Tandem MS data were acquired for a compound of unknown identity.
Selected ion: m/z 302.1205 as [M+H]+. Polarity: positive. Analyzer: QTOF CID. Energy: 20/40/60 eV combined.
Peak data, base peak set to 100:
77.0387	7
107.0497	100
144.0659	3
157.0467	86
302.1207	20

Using [M+H]+, the arithmetic 302.1205 - 1.0073 gives 301.1132 Da for M.
Of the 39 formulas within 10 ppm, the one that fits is C14H17F2NO4 (+2.2 ppm, RDBE 6).
Going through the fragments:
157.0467 C8H7F2O+, loss of C6H11NO3
144.0659 C6H10NO3+, loss of C8H8F2O
107.0497 C7H7O+, loss of C7H11F2NO3; hydroxybenzyl
77.0387 C6H5+, loss of C8H13F2NO4; phenyl
Bond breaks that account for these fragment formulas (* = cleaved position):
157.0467 *Cc1ccc(OC(F)F)cc1
144.0659 *N1CC(O)CC1C(=O)OC
107.0497 *Cc1ccc(O*)cc1
77.0387 *c1ccc(*)cc1
Assigned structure COC(=O)C1CC(O)CN1Cc1ccc(OC(F)F)cc1; molecular formula C14H17F2NO4.
